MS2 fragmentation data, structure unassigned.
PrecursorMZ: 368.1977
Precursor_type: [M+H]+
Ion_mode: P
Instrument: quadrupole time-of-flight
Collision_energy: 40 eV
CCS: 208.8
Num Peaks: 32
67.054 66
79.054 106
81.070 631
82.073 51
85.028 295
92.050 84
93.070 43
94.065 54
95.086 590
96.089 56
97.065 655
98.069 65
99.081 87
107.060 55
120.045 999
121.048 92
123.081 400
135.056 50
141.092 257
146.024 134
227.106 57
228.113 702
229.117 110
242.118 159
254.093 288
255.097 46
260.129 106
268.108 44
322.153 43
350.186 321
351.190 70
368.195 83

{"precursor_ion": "C21H26N3O3+", "formula": "C21H25N3O3", "rdbe": "11", "groups": "amide, benzene ring, pyridine", "smiles": "C(NC(=O)c1ccc(NC(=O)CCC2CCCCO2)cc1)c1ccncc1"}
